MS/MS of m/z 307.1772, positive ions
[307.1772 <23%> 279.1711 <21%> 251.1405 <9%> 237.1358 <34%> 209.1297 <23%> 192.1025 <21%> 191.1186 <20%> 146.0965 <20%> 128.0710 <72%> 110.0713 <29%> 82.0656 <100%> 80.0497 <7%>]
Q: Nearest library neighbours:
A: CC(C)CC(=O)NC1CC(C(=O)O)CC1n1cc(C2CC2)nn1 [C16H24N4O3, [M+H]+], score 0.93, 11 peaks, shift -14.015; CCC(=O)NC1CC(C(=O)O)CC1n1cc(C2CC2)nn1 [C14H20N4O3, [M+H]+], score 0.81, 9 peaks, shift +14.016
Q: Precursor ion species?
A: [M+H]+
Q: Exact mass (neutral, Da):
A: 306.1692
Q: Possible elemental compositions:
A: C15H22N4O3 (+2.4 ppm), C14H27ClN2O3 (-3.6 ppm), C9H23N8O2P (+5.8 ppm), C10H22F4N4O2 (+6.6 ppm), C15H25ClF2N2 (+8.1 ppm); 15 CHNOPSFCl formulas within 10 ppm
Q: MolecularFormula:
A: C15H22N4O3
Q: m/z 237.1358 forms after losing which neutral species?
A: C4H6O
Q: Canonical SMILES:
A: CC(C)C(=O)NC1CC(C(=O)O)CC1n1cc(C2CC2)nn1
Q: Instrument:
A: Bruker timsTOF Pro 2
Q: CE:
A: stepped 20/40/60 eV
Q: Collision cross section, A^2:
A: 243.4
